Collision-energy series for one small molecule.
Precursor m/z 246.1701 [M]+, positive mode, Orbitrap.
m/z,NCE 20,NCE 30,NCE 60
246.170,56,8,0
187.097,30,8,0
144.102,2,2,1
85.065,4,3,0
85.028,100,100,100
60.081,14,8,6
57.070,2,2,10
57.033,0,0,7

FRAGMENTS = 187.097 C9H15O4+; 85.028 C4H5O2+; 60.081 C3H10N+
FORMULA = C12H24NO4+
SMILES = CC(C)CC(=O)OC(CC(=O)O)C[N+](C)(C)C
NAME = isovaleryl-l-carnitine
